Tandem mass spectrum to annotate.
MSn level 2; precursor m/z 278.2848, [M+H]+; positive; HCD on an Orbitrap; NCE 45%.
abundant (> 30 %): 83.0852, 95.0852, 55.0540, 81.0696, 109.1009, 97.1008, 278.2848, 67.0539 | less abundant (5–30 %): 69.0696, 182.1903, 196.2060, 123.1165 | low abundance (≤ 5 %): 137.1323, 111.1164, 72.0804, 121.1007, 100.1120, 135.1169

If [M+H]+ is correct, the neutral compound is 278.2848 - 1.0073 = 277.2775 Da.
Unambiguously C19H35N: the only formula within 5 ppm (+2.1 ppm, RDBE 3).
Fragment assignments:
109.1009 C8H13+, loss of C11H23N
97.1008 C7H13+, loss of C12H23N
95.0852 C7H11+, loss of C12H25N
83.0852 C6H11+, loss of C13H25N
81.0696 C6H9+, loss of C13H27N
67.0539 C5H7+, loss of C14H29N
55.0540 C4H7+, loss of C15H29N
Identified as Perhexiline (C19H35N); SMILES: C1CCC(C(CC2CCCCN2)C2CCCCC2)CC1
Stereoisomers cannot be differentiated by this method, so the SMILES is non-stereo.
